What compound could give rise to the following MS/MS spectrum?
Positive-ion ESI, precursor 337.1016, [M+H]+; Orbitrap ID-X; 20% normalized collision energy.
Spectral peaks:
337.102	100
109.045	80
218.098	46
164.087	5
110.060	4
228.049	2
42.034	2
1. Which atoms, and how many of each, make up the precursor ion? C16H18FN2O3S+
2. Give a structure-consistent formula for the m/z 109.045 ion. C7H6F+
3. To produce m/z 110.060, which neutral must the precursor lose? C10H10FNO2S
4. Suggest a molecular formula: C16H17FN2O3S
5. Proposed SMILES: Cc1cc(OC2CN(S(=O)(=O)Cc3ccc(F)cc3)C2)ccn1
